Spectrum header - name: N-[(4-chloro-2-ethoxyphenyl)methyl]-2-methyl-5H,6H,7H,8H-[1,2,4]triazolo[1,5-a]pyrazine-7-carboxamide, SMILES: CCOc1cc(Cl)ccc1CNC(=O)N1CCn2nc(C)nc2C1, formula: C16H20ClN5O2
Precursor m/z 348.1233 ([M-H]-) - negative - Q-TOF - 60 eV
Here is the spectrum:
82.0411 20
95.0490 100
107.0362 6
108.0569 12
110.0714 5
117.0216 6
135.0674 6
137.0828 7
Ion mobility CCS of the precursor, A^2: 186.1
